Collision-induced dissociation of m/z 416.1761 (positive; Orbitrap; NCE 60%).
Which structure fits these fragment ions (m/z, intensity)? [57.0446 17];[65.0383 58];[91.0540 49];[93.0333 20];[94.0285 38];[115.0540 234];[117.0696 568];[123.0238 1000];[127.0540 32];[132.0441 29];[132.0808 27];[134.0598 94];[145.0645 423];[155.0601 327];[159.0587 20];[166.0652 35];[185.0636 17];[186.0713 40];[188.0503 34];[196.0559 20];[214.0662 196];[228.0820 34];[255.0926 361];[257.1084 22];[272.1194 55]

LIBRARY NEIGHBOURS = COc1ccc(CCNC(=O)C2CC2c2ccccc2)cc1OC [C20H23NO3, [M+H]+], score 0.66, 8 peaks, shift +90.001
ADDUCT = [M+H]+
CANDIDATE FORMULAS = C25H22FN3O2 (-1.9 ppm), C11H30N9O2PS2 (-3.2 ppm), C19H27ClFN3O4 (+3.4 ppm), C19H28Cl2FN5 (-4.2 ppm); 64 CHNOPSFCl formulas within 5 ppm
FORMULA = C25H22FN3O2
SMILES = CC(=NNC(=O)C1CC1c1ccccc1)c1cccc(NC(=O)c2ccccc2F)c1
